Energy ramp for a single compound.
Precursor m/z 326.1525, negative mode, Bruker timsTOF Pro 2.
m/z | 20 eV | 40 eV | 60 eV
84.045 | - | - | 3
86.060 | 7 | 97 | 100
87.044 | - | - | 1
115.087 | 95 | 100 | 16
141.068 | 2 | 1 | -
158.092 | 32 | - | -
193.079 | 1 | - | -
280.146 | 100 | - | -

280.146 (C14H19FN3O2-) is most intense at low collision energy but is overtaken by 86.060 (C4H8NO-) at high collision energy.
ADDUCT	[M+HCOO]-
FRAGMENTS	280.146 C14H19FN3O2-, 158.092 C6H12N3O2-, 115.087 C5H11N2O-, 86.060 C4H8NO-
FORMULA	C14H20FN3O2
SMILES	CC(C)(CNC(=O)NCCc1ccc(F)cc1)C(N)=O
